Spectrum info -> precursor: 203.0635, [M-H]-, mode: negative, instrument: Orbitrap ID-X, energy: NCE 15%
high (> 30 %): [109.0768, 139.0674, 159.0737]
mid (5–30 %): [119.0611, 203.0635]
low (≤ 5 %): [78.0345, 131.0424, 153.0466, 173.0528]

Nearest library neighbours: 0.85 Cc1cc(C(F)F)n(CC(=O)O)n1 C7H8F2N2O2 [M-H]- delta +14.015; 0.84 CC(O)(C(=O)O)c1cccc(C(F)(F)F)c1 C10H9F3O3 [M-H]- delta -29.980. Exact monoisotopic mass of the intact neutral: 204.0710. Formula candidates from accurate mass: C8H10F2N2O2 (-1.3 ppm), C11H9FN2O (+4.3 ppm), C10H14ClFO (-4.6 ppm); 5 CHNOPSFCl formulas within 5 ppm. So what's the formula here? C8H10F2N2O2. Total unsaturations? 4. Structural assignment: Cc1nn(C(F)F)c(C)c1CC(=O)O.
